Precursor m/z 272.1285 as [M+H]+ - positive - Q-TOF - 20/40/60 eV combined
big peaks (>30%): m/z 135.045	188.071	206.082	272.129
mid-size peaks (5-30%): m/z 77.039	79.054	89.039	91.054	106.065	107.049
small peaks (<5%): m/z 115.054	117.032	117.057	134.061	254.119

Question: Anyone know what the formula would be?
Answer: C16H17NO3
Question: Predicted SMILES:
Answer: O=C(O)c1cccc(CNC(=O)C2CC3C=CC2C3)c1
